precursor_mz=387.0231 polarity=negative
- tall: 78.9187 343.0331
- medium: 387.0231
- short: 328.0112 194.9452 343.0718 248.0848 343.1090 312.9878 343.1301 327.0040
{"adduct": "[M-H]-", "formula": "C19H17BrO4", "precursor_ion": "C19H16BrO4-", "groups": "carboxylic acid; methoxy; benzene ring; furan; aryl bromide", "smiles": "c1(C(C)(C)c2cccc(OC)c2)oc2cc(Br)ccc2c1C(=O)O", "instrument": "Orbitrap ID-X, MSn scans merged into one pseudo-MS2", "collision_energy": "merged NCE 15/20/40/60"}
